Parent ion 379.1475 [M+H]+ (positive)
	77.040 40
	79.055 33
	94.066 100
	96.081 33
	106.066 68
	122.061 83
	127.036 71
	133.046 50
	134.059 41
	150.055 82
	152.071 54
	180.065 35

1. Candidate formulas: C19H20F2N2O4 (+2.9 ppm), C12H28FN2O6PS (+3.3 ppm), C11H22N8O5S (-8.4 ppm), C16H22ClF3N4O (-8.5 ppm); 125 CHNOPSFCl formulas within 10 ppm
2. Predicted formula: C19H20F2N2O4
3. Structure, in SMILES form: O=C(c1coc(C2CCOCC2)n1)N1CCOC(c2ccc(F)c(F)c2)C1
4. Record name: 2-(3,4-difluorophenyl)-4-[2-(oxan-4-yl)-1,3-oxazole-4-carbonyl]morpholine
5. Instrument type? Bruker timsTOF Pro 2
6. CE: 60 eV
7. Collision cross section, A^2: 194.4
